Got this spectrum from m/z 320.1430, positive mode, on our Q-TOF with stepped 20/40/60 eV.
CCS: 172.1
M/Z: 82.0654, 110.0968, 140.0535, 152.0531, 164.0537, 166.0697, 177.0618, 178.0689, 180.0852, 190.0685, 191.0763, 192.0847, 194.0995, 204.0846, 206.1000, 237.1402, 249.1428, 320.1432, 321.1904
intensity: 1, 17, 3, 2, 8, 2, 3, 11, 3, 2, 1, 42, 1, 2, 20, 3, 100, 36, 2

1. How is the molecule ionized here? [M+H-NH3]+
2. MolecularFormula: C16H24N4O2S
3. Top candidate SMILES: CC(C(=O)NC(N)=O)N1CCC(c2nc3c(s2)CCCC3)CC1
